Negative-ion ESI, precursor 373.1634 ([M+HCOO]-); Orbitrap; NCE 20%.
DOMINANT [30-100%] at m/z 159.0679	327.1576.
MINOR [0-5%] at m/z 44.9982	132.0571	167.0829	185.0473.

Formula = C16H20N6O2
Smiles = c1cnccc1-n1cc(NC(=O)NCCC2CC(=O)N(C)C2)cn1
Name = 3-[2-(1-methyl-5-oxopyrrolidin-3-yl)ethyl]-1-[1-(pyridin-4-yl)-1H-pyrazol-4-yl]urea
